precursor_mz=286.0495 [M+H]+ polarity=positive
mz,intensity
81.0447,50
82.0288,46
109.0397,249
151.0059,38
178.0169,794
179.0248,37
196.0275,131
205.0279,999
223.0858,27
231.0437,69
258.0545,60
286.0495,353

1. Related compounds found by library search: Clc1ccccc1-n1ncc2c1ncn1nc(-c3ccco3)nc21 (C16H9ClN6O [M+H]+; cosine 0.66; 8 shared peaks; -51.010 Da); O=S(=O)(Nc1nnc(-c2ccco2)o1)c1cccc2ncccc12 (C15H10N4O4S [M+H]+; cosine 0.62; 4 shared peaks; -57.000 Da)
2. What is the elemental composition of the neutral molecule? C13H8ClN5O
3. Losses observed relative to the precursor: CO (carbon monoxide) to 258.0545
4. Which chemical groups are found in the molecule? benzene ring, furan, pyrimidine, aryl chloride
5. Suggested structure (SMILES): Nc1nc2ccc(Cl)cc2c2nc(-c3ccco3)nn12
6. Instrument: Orbitrap ID-X
7. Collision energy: NCE 45%
